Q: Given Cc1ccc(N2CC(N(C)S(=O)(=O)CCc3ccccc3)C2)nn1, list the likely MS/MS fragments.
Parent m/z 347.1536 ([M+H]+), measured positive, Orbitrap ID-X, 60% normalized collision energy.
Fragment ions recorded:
intense, over 30%: 122.0716 [C6H8N3+] / 105.0701 [C8H9+]
moderate, 5 to 30%: 134.0717 [C7H8N3+] / 57.0574 [C3H7N+] / 148.0874 [C8H10N3+] / 95.0606 [C5H7N2+] / 79.0543 [C6H7+]
faint, up to 5%: 103.0544 [C8H7+] / 93.0449 [C5H5N2+] / 56.0495 [C3H6N+] / 95.0494 / 83.0605 [C4H7N2+] / 135.0796 / 177.1145
